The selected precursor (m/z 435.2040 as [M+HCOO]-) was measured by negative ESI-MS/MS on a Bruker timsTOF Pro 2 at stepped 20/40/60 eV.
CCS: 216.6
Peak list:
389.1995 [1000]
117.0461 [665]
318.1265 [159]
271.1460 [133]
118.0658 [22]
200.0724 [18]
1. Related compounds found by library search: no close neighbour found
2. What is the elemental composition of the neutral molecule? C23H26N4O2
3. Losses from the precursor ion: CH2O2 (formic acid from the adduct) to 389.1995
4. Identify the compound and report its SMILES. CC(C)N1CC(C(=O)NCc2ccc(Cn3cnc4ccccc43)cc2)CC1=O
